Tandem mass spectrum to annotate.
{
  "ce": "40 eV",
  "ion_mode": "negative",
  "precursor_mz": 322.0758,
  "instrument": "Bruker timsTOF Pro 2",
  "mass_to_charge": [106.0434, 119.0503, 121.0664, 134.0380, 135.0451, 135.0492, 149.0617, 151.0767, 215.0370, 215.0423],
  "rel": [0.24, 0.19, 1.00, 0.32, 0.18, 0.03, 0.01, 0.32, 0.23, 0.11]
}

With [M-H]- as the ion type, we get M = 322.0758 + 1.0073 = 323.0831.
65 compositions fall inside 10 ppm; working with C15H17NO5S (+1.0 ppm; RDBE 8).
Interpreting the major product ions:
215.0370 C9H11O4S-, loss of C6H5NO
151.0767 C9H11O2-, loss of C6H5NO3S
135.0451 C8H7O2-, loss of C7H9NO3S
134.0380 C8H6O2-, loss of C7H10NO3S
121.0664 C8H9O-, loss of C7H7NO4S
119.0503 C8H7O-, loss of C7H9NO4S
106.0434 C7H6O-, loss of C8H10NO4S
Annotation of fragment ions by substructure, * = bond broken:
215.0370 *S(=O)(=O)c1cc(OC)c(C)cc1OC
151.0767 *c1cc(OC)c(C)cc1OC
The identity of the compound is COc1cc(S(=O)(=O)Nc2ccccc2O)c(OC)cc1C, formula C15H17NO5S.
